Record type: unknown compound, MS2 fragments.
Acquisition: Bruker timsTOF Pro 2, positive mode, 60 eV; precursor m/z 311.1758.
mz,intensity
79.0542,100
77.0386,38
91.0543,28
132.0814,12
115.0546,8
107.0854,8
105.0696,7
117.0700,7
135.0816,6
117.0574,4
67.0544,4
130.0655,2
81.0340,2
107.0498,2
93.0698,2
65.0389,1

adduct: [M+H]+
formula: C19H22N2O2
smiles: NC(=O)C1Cc2ccccc2N(C(=O)C2C3C4CCC(C4)C23)C1
